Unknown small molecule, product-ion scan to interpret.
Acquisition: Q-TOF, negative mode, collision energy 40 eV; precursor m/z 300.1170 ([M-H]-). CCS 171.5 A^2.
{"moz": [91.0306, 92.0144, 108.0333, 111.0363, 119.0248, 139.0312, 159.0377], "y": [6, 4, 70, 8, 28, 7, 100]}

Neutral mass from [M-H]-: 300.1170 + 1.0073 = 301.1243 Da.
formula_candidates=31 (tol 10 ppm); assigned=C13H17F2N3O3; error=+1.6 ppm; rdbe=6
Here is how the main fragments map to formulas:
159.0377 C6H5F2N2O-, loss of C7H11NO2
139.0312 C6H4FN2O-, loss of C7H12FNO2
119.0248 C6H3N2O-, loss of C7H13F2NO2
111.0363 C5H4FN2-, loss of C8H12FNO3
108.0333 C5H4N2O-, loss of C8H12F2NO2
92.0144 C5H2NO-, loss of C8H14F2N2O2
91.0306 C5H3N2-, loss of C8H13F2NO3
Annotation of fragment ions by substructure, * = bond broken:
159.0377 *Nc1ccc(OC(F)F)nc1
119.0248 *C(=O)Nc1ccc(*)nc1
108.0333 *Nc1ccc(O*)nc1
92.0144 *Oc1ccc(*)cn1
Answer: C13H17F2N3O3, CCC1OCCC1NC(=O)Nc1ccc(OC(F)F)nc1
Spatial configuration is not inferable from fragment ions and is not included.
